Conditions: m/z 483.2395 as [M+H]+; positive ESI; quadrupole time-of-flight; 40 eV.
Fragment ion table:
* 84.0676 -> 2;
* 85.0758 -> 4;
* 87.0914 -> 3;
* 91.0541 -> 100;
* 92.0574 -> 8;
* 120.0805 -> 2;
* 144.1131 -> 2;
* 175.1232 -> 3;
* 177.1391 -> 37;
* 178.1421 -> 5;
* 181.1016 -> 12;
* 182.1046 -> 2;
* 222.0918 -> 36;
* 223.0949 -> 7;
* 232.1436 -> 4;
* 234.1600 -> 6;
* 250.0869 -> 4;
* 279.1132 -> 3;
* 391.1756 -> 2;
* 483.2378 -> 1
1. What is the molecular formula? C29H30N4O3
2. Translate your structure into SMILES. O=C(NCC(=O)N1CCN(Cc2ccccc2)CC1)C1c2ccccc2C(=O)N1Cc1ccccc1
3. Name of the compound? 2-benzyl-N-[2-(4-benzylpiperazin-1-yl)-2-oxoethyl]-3-oxo-2,3-dihydro-1H-isoindole-1-carboxamide
